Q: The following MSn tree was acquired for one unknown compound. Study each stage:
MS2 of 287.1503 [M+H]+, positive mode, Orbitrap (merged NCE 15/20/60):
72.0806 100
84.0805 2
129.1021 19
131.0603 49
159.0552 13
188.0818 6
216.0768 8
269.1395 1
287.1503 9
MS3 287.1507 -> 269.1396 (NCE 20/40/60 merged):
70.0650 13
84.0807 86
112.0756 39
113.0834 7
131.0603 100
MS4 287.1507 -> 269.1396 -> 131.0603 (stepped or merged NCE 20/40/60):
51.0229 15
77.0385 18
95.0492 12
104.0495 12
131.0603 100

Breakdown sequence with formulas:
C15H19N4O2+ -(H2O)-> C15H17N4O+ -(C7H10N2O)-> C8H7N2+
Q: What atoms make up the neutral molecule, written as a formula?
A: C15H18N4O2
Q: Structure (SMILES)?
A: O=C(Cc1ccc2[nH]ncc2c1)NCC(=O)N1CCCC1
